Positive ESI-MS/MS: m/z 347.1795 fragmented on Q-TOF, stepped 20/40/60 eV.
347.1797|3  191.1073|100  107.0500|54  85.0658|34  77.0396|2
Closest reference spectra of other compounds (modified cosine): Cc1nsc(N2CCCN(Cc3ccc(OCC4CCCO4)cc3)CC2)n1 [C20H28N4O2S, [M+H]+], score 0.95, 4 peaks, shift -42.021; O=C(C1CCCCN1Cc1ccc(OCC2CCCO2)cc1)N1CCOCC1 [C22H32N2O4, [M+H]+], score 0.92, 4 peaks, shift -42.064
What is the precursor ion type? [M+H]+
Exact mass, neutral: 346.1715
Which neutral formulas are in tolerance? C19H26N2O2S (+2.1 ppm), C16H25ClF2N4 (-3.9 ppm), C20H27O3P (+7.1 ppm); 57 CHNOPSFCl formulas within 10 ppm
Suggest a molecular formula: C19H26N2O2S
What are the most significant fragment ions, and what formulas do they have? 191.1073 C12H15O2+, 107.0500 C7H7O+, 85.0658 C5H9O+
Total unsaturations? 8
Groups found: tertiary amine, benzene ring, thiazole
Structure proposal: CCc1cnc(CN(C)Cc2ccc(OCC3CCCO3)cc2)s1
